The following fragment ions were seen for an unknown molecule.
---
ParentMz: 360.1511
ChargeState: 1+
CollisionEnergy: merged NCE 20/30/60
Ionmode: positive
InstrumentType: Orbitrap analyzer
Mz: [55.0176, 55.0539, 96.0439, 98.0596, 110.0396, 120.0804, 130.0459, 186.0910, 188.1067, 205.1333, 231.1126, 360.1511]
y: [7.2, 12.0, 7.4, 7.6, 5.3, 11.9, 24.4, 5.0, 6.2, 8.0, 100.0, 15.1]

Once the [M+H]+ adduct is accounted for, M = 360.1511 - 1.0073 = 359.1438 Da.
39 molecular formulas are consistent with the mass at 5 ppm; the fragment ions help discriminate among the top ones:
C11H23F2N5O4S -0.2 ppm, 91%
C19H19F2N3O2 -2.0 ppm, 100%
C10H21F3N7O2P -2.3 ppm, 100%
C11H21ClF3N7O -2.8 ppm, 91%
Coverage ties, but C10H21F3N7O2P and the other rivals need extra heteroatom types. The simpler C19H19F2N3O2 is right (-2.0 ppm; RDBE 11).
Going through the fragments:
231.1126 C13H15N2O2+, loss of C6H5F2N
205.1333 C12H17N2O+, loss of C7H3F2NO
130.0459 C6H6F2N+, loss of C13H14N2O2
120.0804 C8H10N+, loss of C11H10F2N2O2
55.0539 C4H7+, loss of C15H13F2N3O2
Substructure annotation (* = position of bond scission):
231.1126 *C(=O)NCC1CC(=O)N(c2ccc(C)cc2)C1
205.1333 *NCC1CC(=O)N(c2ccc(C)cc2)C1
130.0459 *Nc1c(F)cccc1F
120.0804 *CN(*)c1ccc(C)cc1
The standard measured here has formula C19H19F2N3O2 and structure Cc1ccc(N2CC(CNC(=O)Nc3c(F)cccc3F)CC2=O)cc1.
